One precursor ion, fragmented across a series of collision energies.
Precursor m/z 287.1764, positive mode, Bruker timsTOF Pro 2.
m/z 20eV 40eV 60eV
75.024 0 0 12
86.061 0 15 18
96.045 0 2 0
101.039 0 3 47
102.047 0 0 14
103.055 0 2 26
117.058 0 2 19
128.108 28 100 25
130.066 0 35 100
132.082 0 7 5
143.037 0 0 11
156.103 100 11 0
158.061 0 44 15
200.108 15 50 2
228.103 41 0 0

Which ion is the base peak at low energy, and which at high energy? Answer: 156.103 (C8H14NO2+) and 130.066 (C9H8N+), respectively.
Q: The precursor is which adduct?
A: [M+H]+
Q: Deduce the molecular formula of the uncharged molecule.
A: C17H22N2O2
Q: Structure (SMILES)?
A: C#Cc1cccc(N(C)C(=O)CCCC(=O)NCCC)c1
